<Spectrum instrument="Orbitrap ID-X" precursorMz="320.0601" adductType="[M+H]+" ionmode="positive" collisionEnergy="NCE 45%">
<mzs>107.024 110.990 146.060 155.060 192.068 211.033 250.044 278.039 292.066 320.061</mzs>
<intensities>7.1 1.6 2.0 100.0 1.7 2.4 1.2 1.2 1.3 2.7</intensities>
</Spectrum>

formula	C16H9N5OS
smiles	c1coc(-c2nn3c(-c4ccc5ccccc5n4)nnc3s2)c1
name	2-[6-(2-furyl)[1,2,4]triazolo[3,4-b][1,3,4]thiadiazol-3-yl]quinoline
